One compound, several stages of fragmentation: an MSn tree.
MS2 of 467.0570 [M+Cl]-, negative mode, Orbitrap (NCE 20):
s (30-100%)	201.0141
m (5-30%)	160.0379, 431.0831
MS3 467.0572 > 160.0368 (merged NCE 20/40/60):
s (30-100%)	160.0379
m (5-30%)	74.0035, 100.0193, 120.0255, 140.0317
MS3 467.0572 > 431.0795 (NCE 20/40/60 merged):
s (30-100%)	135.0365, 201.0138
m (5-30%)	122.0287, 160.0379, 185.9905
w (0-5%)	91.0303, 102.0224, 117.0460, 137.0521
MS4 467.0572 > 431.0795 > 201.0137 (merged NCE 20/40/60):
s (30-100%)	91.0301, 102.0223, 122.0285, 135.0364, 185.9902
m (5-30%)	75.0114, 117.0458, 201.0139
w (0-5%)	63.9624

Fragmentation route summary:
C17H16ClF4N4O3S- -(ClH)-> C17H15F4N4O3S- -(C10H9F3N2O)-> C7H6FN2O2S-
- Formula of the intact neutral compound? C17H16F4N4O3S
- Identify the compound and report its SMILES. CN1c2ccc(F)cc2N(CCNC(=O)Nc2ccccc2C(F)(F)F)S1(=O)=O
